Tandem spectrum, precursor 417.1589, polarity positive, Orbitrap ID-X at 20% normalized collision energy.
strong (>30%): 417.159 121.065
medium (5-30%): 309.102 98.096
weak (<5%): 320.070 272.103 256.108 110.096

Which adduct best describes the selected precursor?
[M+H]+
Formula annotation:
C20H24N4O4S
Annotated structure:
COc1cccc(Cn2nc3ccc(S(=O)(=O)N4CCC(C)CC4)cn3c2=O)c1
